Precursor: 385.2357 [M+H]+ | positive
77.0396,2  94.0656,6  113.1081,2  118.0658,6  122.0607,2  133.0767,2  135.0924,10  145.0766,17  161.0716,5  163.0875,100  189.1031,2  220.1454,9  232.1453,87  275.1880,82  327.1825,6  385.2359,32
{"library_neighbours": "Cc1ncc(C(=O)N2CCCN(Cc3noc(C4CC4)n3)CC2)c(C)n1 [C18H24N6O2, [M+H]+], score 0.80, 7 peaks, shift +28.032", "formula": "C20H28N6O2", "precursor_ion": "C20H29N6O2+", "fragments": "275.1880 C15H23N4O+, 232.1453 C13H18N3O+, 163.0875 C9H11N2O+, 145.0766 C9H9N2+, 135.0924 C8H11N2+", "smiles": "Cc1ncc(C(=O)N2CCCN(Cc3noc(C4CC4)n3)CC2)c(C(C)C)n1", "name": "1-[(5-cyclopropyl-1,2,4-oxadiazol-3-yl)methyl]-4-[2-methyl-4-(propan-2-yl)pyrimidine-5-carbonyl]-1,4-diazepane", "instrument": "Bruker timsTOF Pro 2", "collision_energy": "20/40/60 eV combined", "ccs": "195.1"}
